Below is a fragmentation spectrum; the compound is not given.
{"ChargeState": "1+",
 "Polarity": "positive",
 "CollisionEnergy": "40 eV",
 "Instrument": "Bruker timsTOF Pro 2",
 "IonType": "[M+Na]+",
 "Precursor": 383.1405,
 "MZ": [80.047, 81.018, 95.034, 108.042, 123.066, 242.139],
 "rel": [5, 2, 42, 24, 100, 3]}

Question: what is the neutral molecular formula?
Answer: C19H24N2O3S
Question: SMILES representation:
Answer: CCCNC(=O)CCN(c1ccc(C)cc1)S(=O)(=O)c1ccccc1
